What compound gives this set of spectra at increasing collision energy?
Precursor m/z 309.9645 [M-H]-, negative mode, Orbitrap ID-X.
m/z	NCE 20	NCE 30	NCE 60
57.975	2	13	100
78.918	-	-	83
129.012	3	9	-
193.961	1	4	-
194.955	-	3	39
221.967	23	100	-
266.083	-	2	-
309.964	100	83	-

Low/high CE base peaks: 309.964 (C11H9BrN3OS-) / 57.975 (CNS-).
- Deduce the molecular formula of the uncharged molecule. C11H10BrN3OS
- Output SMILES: CC1SC(NN=Cc2cccc(Br)c2)=NC1=O
